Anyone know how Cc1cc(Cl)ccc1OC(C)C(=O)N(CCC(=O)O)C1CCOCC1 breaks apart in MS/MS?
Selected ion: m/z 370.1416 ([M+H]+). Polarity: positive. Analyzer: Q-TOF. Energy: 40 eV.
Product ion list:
m/z & intensidad (%) \\
85.0651 & 8 \\
105.0702 & 10 \\
114.0921 & 10 \\
125.0155 & 18 \\
126.0552 & 8 \\
127.0631 & 8 \\
128.0712 & 11 \\
141.0098 & 10 \\
141.0468 & 12 \\
169.0418 & 100 \\
172.0973 & 10 \\
